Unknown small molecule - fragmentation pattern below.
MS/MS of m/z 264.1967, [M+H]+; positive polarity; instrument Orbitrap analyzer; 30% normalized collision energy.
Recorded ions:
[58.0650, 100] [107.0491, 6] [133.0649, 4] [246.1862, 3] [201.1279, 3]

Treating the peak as [M+H]+ leaves a neutral of 264.1967 - 1.0073 = 263.1894 Da.
5 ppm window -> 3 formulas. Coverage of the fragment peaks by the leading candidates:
C9H25N7S +0.8 ppm, 86%
C13H26FNO3 -0.9 ppm, 89%
C16H25NO2 +3.4 ppm, 97%
The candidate C16H25NO2 wins on explained fragment intensity; error +3.4 ppm, RDBE 5.
Working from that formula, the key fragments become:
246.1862 C16H24NO+, loss of water (H2O)
201.1279 C14H17O+, loss of C2H9NO
133.0649 C9H9O+, loss of C7H17NO
107.0491 C7H7O+, loss of C9H19NO
58.0650 C3H8N+, loss of C13H18O2; dimethyliminium
Each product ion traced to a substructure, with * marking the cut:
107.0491 *C(*)c1ccc(O)cc1
58.0650 *CN(C)C
Best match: Desvenlafaxine (C16H25NO2), SMILES CN(C)CC(c1ccc(O)cc1)C1(O)CCCCC1
